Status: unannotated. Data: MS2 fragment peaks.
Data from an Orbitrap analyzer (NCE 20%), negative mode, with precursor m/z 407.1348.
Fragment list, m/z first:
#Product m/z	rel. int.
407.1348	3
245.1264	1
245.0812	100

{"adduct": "[M-H]-", "neutral_mass": "408.1420", "precursor_ion": "C20H23O9-", "fragments": "245.0812 C14H13O4-", "neutral_losses": "C6H10O5 (an anhydrohexose) to 245.0812", "formula": "C20H24O9", "rdbe": "9", "class": "Organooxygen compounds", "np_class": "Polyketides; Naphthalenes; Naphthalenes and derivatives", "groups": "ketone; phenol; alcohol; methoxy; glycoside; benzene ring", "smiles": "COc1cc(OC2OC(CO)C(O)C(O)C2O)c2c(O)c(C(C)=O)c(C)cc2c1", "name": "Torachrysone 8-O-Glucoside", "main_genus": "Rheum"}
